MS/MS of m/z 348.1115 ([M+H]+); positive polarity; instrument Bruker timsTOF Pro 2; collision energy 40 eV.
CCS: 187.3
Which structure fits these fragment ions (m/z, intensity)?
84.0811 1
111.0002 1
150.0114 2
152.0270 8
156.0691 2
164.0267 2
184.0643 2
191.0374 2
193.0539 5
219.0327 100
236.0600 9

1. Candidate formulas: C10H18ClN9OS (-0.4 ppm), C10H24Cl2N5O2P (-0.7 ppm), C17H18ClN3O3 (+1.6 ppm), C11H20ClF2N3O5 (-5.0 ppm), C11H18F4N3O3P (+5.9 ppm); 84 CHNOPSFCl formulas within 10 ppm
2. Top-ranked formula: C17H18ClN3O3
3. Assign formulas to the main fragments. 236.0600 C11H11ClN3O+; 219.0327 C11H8ClN2O+; 193.0539 C10H10ClN2+
4. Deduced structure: Cc1c(C(=O)NC(C)(C(=O)O)C2CC2)cnn1-c1cccc(Cl)c1
5. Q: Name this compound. 2-{[1-(3-chlorophenyl)-5-methyl-1H-pyrazol-4-yl]formamido}-2-cyclopropylpropanoic acid
